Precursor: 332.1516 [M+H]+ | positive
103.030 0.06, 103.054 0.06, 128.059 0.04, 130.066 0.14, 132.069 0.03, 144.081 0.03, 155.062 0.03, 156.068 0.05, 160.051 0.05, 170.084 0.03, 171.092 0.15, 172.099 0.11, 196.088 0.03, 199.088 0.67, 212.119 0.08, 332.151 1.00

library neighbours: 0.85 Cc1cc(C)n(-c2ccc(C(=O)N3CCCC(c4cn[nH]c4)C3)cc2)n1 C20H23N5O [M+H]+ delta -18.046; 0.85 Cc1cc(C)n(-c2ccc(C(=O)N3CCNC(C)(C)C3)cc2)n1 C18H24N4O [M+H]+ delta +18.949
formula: C19H17N5O
fragments: 199.088 C12H11N2O+; 172.099 C11H12N2+; 171.092 C11H11N2+
rdbe: 14
groups: amide; nitrile; benzene ring; pyridine; pyrazole
name: N-(3-cyanopyridin-2-yl)-4-(3,5-dimethyl-1H-pyrazol-1-yl)-N-methylbenzamide
smiles: c1(C#N)cccnc1N(C)C(=O)c1ccc(-n2nc(C)cc2C)cc1
instrument: Bruker timsTOF Pro 2
collision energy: stepped 20/40/60 eV
ccs: 182.9
